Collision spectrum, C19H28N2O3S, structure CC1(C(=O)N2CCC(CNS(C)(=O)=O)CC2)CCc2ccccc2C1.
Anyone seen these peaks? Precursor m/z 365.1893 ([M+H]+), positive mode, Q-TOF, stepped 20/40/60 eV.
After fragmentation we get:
365.190, 21 / 193.102, 14 / 145.102, 100 / 143.086, 3 / 130.078, 5 / 129.070, 2 / 117.071, 15 / 115.055, 3 / 105.071, 4 / 98.097, 2 / 91.055, 7
